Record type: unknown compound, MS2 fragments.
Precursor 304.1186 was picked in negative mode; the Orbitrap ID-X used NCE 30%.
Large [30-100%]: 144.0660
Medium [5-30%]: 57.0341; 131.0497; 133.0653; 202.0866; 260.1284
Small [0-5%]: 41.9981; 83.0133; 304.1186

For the [M-H]- case the neutral comes to 304.1186 + 1.0073 = 305.1259 Da.
Accurate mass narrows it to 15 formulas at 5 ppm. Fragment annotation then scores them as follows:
C14H21F2NO2S -0.8 ppm, 94%
C16H19NO5 -1.5 ppm, 100%
C10H20N5O4P +1.9 ppm, 88%
C9H16FN7O4 +3.6 ppm, 88%
C9H19N7O3S -3.7 ppm, 94%
With C16H19NO5, the peak at m/z 202.0866 becomes C12H12NO2-; with C9H19N7O3S it stays unassigned.
Preferred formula C16H19NO5 -- -1.5 ppm, RDBE 8, strongest fragment support.
Assigned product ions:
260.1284 C15H18NO3-, loss of carbon dioxide (CO2)
202.0866 C12H12NO2-, loss of C4H6O3
144.0660 C6H10NO3-, loss of C10H8O2
133.0653 C9H9O-, loss of C7H9NO4
131.0497 C9H7O-, loss of C7H11NO4
57.0341 C3H5O-, loss of C13H13NO4
41.9981 CNO-, loss of C15H18O4; cyanate
What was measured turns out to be O=C(O)CC1COCCN1C(=O)C1OCCc2ccccc21, i.e. C16H19NO5.
